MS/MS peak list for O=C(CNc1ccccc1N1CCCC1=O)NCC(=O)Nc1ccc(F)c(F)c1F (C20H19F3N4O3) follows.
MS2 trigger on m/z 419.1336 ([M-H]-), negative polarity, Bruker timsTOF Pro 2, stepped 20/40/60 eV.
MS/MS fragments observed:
strong (> 30 %): [419.1338 [C20H18F3N4O3-], 154.0110 [C7H2F2NO-], 183.0375 [C8H5F2N2O-], 156.0265 [C7H4F2NO-], 146.0223 [C6H3F3N-]]
medium (5–30 %): [399.1275 [C20H17F2N4O3-], 157.0769 [C10H9N2-], 203.0436 [C8H6F3N2O-], 169.0222, 155.0617 [C10H7N2-], 223.0331, 175.0879 [C10H11N2O-], 272.1048 [C14H14N3O3-], 117.0460 [C7H5N2-], 231.0768 [C12H11N2O3-]]
weak (≤ 5 %): [106.0095 [C6HFN-], 131.0612 [C8H7N2-], 129.0152, 211.0312, 228.1133 [C13H14N3O-]]
CCS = 197.6
